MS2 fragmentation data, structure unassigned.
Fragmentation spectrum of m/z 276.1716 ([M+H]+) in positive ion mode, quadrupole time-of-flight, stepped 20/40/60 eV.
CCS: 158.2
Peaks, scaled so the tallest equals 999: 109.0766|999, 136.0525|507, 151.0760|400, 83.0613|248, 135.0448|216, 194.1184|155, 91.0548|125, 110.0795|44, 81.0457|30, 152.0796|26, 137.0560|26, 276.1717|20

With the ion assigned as [M+H]+, the free molecule has mass 276.1716 - 1.0073 = 275.1643.
Candidate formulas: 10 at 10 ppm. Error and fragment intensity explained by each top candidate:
C12H22FN3O3 -0.7 ppm, 64%
C8H21N9S +0.9 ppm, 97%
C15H21N3O2 +3.4 ppm, 97%
C10H22ClN7 +6.5 ppm, 92%
C8H18FN9O +9.0 ppm, 79%
NOTE: C15H21N3O2 and C8H21N9S tie on coverage -> reporting C15H21N3O2 (+3.4 ppm, RDBE 7)
Peak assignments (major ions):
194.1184 C11H16NO2+, loss of C4H6N2
151.0760 C9H11O2+, loss of C6H11N3
135.0448 C8H7O2+, loss of C7H15N3
109.0766 C6H9N2+, loss of C9H13NO2
83.0613 C4H7N2+, loss of C11H15NO2
Cleavage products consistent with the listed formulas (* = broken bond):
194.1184 *C(C)NCc1cccc(OC)c1OC
151.0760 *Cc1cccc(OC)c1OC
135.0448 *c1cccc(OC)c1OC
109.0766 *C(C)c1nccn1C
These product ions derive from COc1cccc(CNC(C)c2nccn2C)c1OC, molecular formula C15H21N3O2.
